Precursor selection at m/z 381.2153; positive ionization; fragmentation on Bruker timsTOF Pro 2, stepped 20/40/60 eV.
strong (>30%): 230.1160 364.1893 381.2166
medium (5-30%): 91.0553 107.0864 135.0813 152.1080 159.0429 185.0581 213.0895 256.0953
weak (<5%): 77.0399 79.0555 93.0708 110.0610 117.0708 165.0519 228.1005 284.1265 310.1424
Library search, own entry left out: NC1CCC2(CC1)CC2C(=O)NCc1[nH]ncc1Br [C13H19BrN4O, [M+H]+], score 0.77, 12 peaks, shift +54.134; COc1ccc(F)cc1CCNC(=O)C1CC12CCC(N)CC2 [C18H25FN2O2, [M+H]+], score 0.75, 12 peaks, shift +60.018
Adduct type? [M+H]+
Assigned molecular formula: C21H27F3N2O
Which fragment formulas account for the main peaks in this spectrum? 364.1893 C21H25F3NO+, 256.0953 C13H13F3NO+, 230.1160 C12H15F3N+, 213.0895 C12H12F3+, 159.0429 C8H6F3+
Substructures: amide; primary amine; benzene ring; piperidine; trifluoromethyl
In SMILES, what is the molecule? NC1CCC2(CC1)CC2C(=O)N1CCC(c2ccc(C(F)(F)F)cc2)CC1
